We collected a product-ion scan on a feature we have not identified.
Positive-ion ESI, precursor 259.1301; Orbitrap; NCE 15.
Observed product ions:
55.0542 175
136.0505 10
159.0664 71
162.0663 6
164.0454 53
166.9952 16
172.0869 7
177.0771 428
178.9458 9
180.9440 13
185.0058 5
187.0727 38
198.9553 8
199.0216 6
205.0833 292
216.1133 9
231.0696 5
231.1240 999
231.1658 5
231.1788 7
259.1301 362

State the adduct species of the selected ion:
[M+H]+
What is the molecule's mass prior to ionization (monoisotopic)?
258.1229
Q: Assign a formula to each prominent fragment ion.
205.0833 C8H9N6O+, 187.0727 C8H7N6+, 55.0542 C4H7+
Which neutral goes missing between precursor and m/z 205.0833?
C4H6
Provide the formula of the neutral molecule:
C12H14N6O
Functional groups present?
amide; pyridine
SMILES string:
CN(C(=O)c1ccc(-c2nn[nH]n2)cn1)C1CCC1
